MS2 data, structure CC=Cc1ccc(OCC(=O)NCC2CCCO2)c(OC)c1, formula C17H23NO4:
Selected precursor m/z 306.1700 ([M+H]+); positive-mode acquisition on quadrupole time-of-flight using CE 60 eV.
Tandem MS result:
(162.068 678) C10H10O2+,(161.061 452) C10H9O2+,(149.060 323) C9H9O2+,(131.050 792) C9H7O+,(121.066 394) C8H9O+,(115.055 473) C9H7+,(107.050 427) C7H7O+,(104.062 999) C8H8+,
(103.055 656) C8H7+,(91.055 792) C7H7+,(78.047 249) C6H6+,(77.039 418) C6H5+
